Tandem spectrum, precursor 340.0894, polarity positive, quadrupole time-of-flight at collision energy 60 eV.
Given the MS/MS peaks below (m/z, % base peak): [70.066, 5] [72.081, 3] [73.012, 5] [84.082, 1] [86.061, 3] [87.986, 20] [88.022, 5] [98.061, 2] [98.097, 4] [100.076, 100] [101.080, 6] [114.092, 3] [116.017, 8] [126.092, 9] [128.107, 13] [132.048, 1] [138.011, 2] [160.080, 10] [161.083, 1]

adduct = [M+H]+
formula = C15H18ClN3O2S
smiles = Clc1ccccc1-c1nnc(SCCCN2CCOCC2)o1
